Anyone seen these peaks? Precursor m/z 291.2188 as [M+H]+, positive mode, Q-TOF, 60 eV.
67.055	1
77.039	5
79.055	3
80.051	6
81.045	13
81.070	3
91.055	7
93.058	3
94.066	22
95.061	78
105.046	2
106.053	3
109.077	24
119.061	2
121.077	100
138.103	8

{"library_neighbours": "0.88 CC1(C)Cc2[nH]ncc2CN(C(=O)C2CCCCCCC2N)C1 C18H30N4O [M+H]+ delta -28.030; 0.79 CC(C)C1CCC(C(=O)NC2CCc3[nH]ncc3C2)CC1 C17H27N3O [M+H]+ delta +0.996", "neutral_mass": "290.2107", "formula": "C16H26N4O", "rdbe": "6", "smiles": "NC1CCCCCCC1C(=O)N1CCCc2n[nH]cc2C1"}
